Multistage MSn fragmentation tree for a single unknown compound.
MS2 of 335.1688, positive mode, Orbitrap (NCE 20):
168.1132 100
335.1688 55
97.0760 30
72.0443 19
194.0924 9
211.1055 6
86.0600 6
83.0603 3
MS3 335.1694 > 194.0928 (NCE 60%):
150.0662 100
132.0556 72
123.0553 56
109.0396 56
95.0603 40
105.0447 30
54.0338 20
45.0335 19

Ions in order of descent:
C14H22F3N4O2+ -(C5H10F3N)-> C9H12N3O2+
{"adduct": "[M+H]+", "formula": "C14H21F3N4O2", "smiles": "CC(C)C(NC(=O)N1CCOC(c2ccnn2C)C1)C(F)(F)F"}
